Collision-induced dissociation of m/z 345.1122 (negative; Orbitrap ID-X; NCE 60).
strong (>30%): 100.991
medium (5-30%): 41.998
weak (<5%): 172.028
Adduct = [M-H]-
Formula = C17H19ClN4O2
Precursor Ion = C17H18ClN4O2-
Diagnostic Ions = 41.998 = cyanate
Rdbe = 10
Groups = amide; benzene ring; pyrazole; aryl chloride
Smiles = CC(=O)N1CCC(NC(=O)CCn2cc(Cl)cn2)c2ccccc21
